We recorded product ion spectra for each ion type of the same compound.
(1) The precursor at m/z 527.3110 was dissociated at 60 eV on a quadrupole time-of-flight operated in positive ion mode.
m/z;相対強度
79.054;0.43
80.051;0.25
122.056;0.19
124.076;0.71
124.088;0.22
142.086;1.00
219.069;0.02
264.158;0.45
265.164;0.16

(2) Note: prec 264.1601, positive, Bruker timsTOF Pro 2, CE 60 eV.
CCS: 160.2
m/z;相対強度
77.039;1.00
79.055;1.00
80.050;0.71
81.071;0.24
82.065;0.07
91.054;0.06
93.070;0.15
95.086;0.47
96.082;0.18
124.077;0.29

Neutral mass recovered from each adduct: 263.1519 from 527.3110 as [2M+H]+; 263.1528 from 264.1601 as [M+H]+.
1. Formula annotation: C15H21NO3
2. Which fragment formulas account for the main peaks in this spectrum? from the [2M+H]+ precursor, 264.158 C15H22NO3+, 142.086 C7H12NO2+, 124.076 C7H10NO+, 80.051 C5H6N+, 79.054 C6H7+
3. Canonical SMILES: O=C(O)C1CC2CCC1N2C(=O)CC1=CCCCC1
